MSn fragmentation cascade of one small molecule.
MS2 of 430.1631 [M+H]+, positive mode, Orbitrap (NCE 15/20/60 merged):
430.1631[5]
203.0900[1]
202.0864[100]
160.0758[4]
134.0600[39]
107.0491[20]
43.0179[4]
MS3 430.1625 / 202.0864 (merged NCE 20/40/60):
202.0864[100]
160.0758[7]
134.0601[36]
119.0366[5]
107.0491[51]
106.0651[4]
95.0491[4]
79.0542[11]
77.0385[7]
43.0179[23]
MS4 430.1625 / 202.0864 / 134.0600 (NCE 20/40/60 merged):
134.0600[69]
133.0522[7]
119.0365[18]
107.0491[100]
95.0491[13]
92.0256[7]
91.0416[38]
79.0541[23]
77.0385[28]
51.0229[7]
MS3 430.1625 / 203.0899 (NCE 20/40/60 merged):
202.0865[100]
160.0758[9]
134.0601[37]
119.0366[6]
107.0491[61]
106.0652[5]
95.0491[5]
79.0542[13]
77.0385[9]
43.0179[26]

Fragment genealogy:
C22H20N7O3+, minus C10H8N6O gives C12H12NO2+
Formula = C22H19N7O3
Smiles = COc1ccccc1-c1nc(Cn2nnc(-c3nc(-c4ccccn4)no3)c2C)c(C)o1
